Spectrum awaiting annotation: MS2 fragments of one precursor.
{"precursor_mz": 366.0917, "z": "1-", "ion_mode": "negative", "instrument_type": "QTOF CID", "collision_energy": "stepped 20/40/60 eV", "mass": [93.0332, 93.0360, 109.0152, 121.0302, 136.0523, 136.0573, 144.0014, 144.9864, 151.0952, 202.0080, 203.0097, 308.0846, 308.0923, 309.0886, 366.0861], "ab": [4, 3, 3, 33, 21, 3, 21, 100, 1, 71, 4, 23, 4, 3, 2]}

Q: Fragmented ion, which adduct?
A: [M-H]-
Q: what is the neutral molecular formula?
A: C18H19ClFNO4
Q: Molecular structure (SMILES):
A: N(CCc1ccc(OC)c(OC)c1)C(=O)COc1ccc(F)c(Cl)c1
